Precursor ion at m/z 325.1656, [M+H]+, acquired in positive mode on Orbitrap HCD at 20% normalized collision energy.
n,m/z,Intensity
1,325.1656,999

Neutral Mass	324.1586
Candidate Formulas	C18H20N4O2 (-0.9 ppm), C11H20N10S (-3.0 ppm), C15H26F2O3S (+3.9 ppm); 18 CHNOPSFCl formulas within 5 ppm
Formula	C18H20N4O2
Rdbe	11
